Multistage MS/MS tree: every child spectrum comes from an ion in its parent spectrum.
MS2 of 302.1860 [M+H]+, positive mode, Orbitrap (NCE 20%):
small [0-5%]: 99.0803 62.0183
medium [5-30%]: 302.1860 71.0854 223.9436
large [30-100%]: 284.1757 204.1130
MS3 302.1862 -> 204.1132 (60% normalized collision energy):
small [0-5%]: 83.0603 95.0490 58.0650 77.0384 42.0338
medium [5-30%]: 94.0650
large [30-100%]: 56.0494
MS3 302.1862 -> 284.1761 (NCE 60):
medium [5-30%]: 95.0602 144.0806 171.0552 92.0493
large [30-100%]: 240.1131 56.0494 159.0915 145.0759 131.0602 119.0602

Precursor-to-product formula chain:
C17H24N3O2+ -(C6H10O)-> C11H14N3O+
C17H24N3O2+ -(H2O)-> C17H22N3O+
So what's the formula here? C17H23N3O2. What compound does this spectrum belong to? N-(1,5-dimethyl-3-oxo-2-phenyl-2,3-dihydro-1H-pyrazol-4-yl)-2-methylpentanamide. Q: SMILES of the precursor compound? CCCC(C)C(=O)Nc1c(C)n(C)n(-c2ccccc2)c1=O.
